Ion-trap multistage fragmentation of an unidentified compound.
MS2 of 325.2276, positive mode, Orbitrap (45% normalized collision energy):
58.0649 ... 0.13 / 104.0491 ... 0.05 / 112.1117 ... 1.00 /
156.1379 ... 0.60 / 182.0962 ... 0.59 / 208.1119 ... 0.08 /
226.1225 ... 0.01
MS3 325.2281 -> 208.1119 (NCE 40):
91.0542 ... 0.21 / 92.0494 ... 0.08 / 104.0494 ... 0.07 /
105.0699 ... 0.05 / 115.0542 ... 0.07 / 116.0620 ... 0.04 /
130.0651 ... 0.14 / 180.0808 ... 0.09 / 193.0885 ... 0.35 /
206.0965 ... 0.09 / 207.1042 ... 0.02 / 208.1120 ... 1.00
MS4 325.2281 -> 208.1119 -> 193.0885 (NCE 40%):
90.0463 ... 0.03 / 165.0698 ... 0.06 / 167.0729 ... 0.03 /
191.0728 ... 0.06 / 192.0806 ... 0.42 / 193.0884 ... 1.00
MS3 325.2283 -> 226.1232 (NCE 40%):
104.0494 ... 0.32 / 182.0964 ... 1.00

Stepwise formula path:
C21H29N2O+ -(C6H15NO)-> C15H14N+ -(CH3)-> C14H11N+
C21H29N2O+ -(C6H13N)-> C15H16NO+
ADDUCT	[M+H]+
FORMULA	C21H28N2O
SMILES	OC(CN1CCCCCC1)CN(c1ccccc1)c1ccccc1
